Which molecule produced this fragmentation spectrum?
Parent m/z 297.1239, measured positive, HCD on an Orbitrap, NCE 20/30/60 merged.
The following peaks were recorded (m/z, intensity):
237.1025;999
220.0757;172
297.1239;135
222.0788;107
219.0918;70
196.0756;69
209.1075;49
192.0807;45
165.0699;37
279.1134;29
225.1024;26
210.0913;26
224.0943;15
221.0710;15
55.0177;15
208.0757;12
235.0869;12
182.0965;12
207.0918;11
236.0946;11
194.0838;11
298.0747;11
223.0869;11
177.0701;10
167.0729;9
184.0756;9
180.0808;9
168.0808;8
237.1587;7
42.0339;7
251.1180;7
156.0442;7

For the [M+H]+ case the neutral comes to 297.1239 - 1.0073 = 296.1166 Da.
Entry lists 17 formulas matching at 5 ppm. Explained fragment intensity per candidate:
C8H18FN6O3P +1.4 ppm, 98%
C17H16N2O3 +1.8 ppm, 99%
C9H17F5N2O3 +2.3 ppm, 82%
C9H20N4O5S +4.0 ppm, 87%
C12H17ClN6O +4.7 ppm, 77%
Fragment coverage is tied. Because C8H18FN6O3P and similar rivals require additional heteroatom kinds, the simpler C17H16N2O3 is chosen (+1.8 ppm; RDBE 11).
Product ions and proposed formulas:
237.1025 C15H13N2O+, loss of acetic acid (C2H4O2)
222.0788 C14H10N2O+, loss of C3H7O2
220.0757 C15H10NO+, loss of C2H7NO2
219.0918 C15H11N2+, loss of C2H6O3
209.1075 C14H13N2+, loss of C3H4O3
192.0807 C14H10N+, loss of C3H7NO3
165.0699 C13H9+, loss of C4H8N2O3
Note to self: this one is Cc1c[nH]c(C=C2C(=O)Nc3ccccc32)c1CCC(=O)O, C17H16N2O3.
Based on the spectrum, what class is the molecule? Organoheterocyclic compounds > Indoles and derivatives > Indolines
